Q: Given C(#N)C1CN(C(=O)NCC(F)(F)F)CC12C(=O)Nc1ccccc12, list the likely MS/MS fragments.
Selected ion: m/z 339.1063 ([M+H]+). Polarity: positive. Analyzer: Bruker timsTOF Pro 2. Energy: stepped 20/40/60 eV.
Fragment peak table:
Large [above 30% of base peak]	170.0604, 197.0714, 240.0771
Medium [5-30%]	115.0547, 140.0498, 142.0657, 152.0499, 167.0605, 179.0607, 184.0636
Small [below 5%]	169.0766, 185.0709, 211.0506, 213.0666, 214.0977, 339.1073
